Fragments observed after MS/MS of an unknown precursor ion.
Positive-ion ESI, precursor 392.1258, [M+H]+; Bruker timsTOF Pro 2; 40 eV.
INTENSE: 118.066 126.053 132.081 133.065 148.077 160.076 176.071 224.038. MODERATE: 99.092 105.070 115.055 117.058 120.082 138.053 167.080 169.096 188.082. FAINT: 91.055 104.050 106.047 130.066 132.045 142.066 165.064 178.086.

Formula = C16H20F3N3O3S
Smiles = O=C1CCCc2cc(S(=O)(=O)N3CCN(CC(F)(F)F)CC3)ccc2N1
